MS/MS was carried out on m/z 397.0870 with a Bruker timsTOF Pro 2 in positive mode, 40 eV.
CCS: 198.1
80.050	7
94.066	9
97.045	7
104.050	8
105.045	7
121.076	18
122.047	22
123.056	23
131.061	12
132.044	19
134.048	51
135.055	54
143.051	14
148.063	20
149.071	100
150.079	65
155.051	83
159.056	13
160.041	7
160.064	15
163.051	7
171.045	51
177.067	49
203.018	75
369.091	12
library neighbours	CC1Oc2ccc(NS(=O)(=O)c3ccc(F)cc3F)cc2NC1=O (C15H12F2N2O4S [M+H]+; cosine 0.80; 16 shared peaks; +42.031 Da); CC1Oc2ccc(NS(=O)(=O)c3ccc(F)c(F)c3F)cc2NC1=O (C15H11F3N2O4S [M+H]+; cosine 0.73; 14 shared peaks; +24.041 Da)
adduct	[M+H]+
formula	C17H17FN2O6S
groups	lactam, methoxy, aniline nitrogen, sulfonamide, benzene ring, aryl fluoride
smiles	COc1cc(F)c(S(=O)(=O)Nc2ccc3c(c2)NC(=O)C(C)O3)cc1OC
